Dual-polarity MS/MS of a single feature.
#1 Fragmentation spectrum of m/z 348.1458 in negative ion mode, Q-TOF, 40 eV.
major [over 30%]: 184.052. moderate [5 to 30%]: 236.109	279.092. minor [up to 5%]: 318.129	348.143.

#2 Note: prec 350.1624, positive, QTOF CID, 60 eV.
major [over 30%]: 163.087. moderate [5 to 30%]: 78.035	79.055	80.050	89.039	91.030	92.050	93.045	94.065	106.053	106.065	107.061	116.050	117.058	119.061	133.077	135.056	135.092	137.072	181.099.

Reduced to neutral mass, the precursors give 349.1531 from 348.1458 as [M-H]-; 349.1551 from 350.1624 as [M+H]+.
Question: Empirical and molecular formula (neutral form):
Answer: C19H19N5O2
Question: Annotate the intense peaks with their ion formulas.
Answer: from the [M-H]- precursor, 184.052 C10H6N3O-
Question: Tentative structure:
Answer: O=C(Nc1ccc(-c2cc[nH]n2)cc1)c1cc(N2CCOCC2)ccn1
